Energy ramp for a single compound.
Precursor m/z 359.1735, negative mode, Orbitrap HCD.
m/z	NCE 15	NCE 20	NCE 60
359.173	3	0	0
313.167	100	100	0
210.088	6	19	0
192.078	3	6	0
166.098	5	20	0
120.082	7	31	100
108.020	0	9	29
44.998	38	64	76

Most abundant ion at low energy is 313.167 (C17H21N4O2-); at high energy it is 120.082 (C8H10N-).
{"adduct": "[M+HCOO]-", "fragments": "313.167 C17H21N4O2-, 166.098 C8H12N3O-, 120.082 C8H10N-, 108.020 C4H2N3O-", "formula": "C17H22N4O2", "smiles": "Cc1ccc(NC(=O)Nc2cnn(C3CCOCC3)c2)cc1C"}
